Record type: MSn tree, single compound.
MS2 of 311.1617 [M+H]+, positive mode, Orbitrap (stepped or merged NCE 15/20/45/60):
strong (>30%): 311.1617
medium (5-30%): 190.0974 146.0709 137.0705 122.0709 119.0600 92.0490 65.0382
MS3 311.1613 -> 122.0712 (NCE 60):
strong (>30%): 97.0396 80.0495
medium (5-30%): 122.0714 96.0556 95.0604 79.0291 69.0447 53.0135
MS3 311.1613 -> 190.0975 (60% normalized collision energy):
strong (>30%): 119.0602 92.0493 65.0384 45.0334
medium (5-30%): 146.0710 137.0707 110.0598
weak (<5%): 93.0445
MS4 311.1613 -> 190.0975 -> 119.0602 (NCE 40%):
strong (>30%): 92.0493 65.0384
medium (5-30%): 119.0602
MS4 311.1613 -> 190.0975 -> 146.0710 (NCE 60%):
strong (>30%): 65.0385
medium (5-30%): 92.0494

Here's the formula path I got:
C16H19N6O+ -(C10H11N3O)-> C6H8N3+
C16H19N6O+ -(C6H7N3)-> C10H12N3O+ -(C3H5NO)-> C7H7N2+
C16H19N6O+ -(C6H7N3)-> C10H12N3O+ -(C2H4O)-> C8H8N3+
Question: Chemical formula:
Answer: C16H18N6O
Question: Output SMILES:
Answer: O=C(c1cc(C2CC2)ncn1)N1CCN(c2ncccn2)CC1
